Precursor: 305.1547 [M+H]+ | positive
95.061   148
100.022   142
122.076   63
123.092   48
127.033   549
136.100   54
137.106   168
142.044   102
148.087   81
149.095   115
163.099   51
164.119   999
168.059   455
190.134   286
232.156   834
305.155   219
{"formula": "C14H20N6S", "fragments": "190.134 C11H16N3+; 168.059 C7H10N3S+; 164.119 C9H14N3+; 163.099 C8H11N4+; 149.095 C8H11N3+; 148.087 C8H10N3+; 142.044 C5H8N3S+; 127.033 C5H7N2S+", "smiles": "n1ccc(N2CCN(c3nc(C)ns3)CC2)nc1C(C)C", "instrument": "Bruker timsTOF Pro 2", "collision_energy": "40 eV", "ccs": "177.4"}
